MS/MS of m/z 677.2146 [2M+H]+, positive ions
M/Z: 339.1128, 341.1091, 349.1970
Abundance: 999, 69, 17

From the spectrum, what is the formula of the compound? C14H18N4O4S. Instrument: Bruker timsTOF Pro 2. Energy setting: 20 eV. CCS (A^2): 243.1.
